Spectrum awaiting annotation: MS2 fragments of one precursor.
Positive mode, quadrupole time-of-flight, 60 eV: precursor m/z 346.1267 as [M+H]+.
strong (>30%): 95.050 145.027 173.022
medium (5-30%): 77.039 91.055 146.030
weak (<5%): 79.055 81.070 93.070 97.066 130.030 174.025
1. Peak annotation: 173.022 C8H4F3O+; 145.027 C7H4F3+; 77.039 C6H5+
2. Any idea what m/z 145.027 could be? C7H4F3+
3. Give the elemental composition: C16H18F3NO4
4. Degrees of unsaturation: 7
5. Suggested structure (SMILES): O=C(NCC(C(=O)O)C1CCOCC1)c1ccccc1C(F)(F)F
